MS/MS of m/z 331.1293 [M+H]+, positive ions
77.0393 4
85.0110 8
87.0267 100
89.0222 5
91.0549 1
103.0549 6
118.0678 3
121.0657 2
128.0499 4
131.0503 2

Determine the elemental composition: C15H20F2N2O2S. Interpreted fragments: 128.0499 C9H6N+; 87.0267 C4H7S+; 85.0110 C4H5S+. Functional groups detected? urea, thioether, benzene ring. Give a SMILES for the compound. CN(C(=O)NCCc1ccccc1OC(F)F)C1CCSC1. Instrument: Bruker timsTOF Pro 2. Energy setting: 60 eV. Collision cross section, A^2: 169.3.
